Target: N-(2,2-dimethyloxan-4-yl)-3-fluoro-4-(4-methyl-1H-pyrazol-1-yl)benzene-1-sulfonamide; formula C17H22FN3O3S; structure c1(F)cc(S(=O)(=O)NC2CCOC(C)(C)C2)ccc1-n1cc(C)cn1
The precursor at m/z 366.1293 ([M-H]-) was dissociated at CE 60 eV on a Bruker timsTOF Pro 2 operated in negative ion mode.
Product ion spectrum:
strong (>30%): 128.050 155.059 175.067 [C10H8FN2-] 180.056 190.078 216.095
medium (5-30%): 63.962 [O2S-] 79.030 [C4H3N2-] 118.029 143.061 [C9H7N2-] 156.033 166.040 169.077 186.997 189.083 191.063 214.080 215.087 216.058 254.040 [C10H9FN3O2S-]
